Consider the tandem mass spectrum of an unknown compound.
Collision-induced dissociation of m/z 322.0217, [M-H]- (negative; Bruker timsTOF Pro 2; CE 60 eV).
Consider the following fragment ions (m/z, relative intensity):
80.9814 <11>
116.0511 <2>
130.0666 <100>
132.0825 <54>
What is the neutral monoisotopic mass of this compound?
323.0286
For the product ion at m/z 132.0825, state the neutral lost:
C5H2O4S2
Top-ranked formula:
C14H13NO4S2
How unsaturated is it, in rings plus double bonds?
9
Deduced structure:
CC1CN(S(=O)(=O)c2cc(C(=O)O)cs2)c2ccccc21
